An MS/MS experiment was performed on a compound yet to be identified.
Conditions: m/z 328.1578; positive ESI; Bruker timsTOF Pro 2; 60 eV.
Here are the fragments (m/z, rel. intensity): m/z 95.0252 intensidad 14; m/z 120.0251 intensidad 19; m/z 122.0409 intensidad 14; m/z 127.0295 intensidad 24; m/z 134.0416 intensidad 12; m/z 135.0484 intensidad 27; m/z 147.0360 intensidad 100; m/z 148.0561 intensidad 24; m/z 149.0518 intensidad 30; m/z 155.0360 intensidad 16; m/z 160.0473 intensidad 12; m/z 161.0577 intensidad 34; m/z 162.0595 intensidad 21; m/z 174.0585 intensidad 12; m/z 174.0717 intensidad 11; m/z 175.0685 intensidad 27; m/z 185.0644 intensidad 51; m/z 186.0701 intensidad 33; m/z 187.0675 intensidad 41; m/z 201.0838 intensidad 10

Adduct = [M+H]+
Neutral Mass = 327.1495
Precursor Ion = C17H19FN5O+
Formula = C17H18FN5O
Rdbe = 11
Smiles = CNC(=O)c1ccn(C2CCCN(c3cccc(F)c3C#N)C2)n1
